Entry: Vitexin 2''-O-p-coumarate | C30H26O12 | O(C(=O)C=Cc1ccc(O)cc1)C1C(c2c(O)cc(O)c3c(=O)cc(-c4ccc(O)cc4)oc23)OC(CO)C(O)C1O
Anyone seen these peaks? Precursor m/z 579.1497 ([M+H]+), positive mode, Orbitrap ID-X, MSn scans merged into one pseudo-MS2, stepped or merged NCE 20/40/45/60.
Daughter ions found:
579.150/337 313.071/377 284.068/137 283.060/271 147.044/866 119.049/561 91.054/1000 65.039/701
